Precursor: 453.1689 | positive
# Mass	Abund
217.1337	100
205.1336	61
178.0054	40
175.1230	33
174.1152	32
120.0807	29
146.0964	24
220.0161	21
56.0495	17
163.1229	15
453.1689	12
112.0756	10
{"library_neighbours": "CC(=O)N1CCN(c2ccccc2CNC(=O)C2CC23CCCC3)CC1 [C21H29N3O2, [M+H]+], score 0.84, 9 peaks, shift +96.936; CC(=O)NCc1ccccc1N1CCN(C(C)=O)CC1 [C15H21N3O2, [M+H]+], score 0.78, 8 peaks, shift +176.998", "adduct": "[M+H]+", "neutral_mass": "452.1615", "candidate_formulas": "C24H25ClN4O3 (+0.2 ppm), C27H26F2O2S (-1.2 ppm), C24H33ClO2S2 (+1.3 ppm), C23H33O3PS2 (+1.7 ppm), C25H20N6O3 (+4.3 ppm); 130 CHNOPSFCl formulas within 5 ppm", "formula": "C24H25ClN4O3", "precursor_ion": "C24H26ClN4O3+", "fragments": "220.0161 C11H7ClNO2+, 217.1337 C13H17N2O+, 205.1336 C12H17N2O+, 178.0054 C9H5ClNO+, 175.1230 C11H15N2+, 174.1152 C11H14N2+, 146.0964 C10H12N+, 120.0807 C8H10N+", "smiles": "CC(=O)N1CCN(c2ccccc2CNC(=O)c2c(-c3ccccc3Cl)noc2C)CC1", "instrument": "Orbitrap ID-X", "collision_energy": "NCE 20/30/60 merged"}
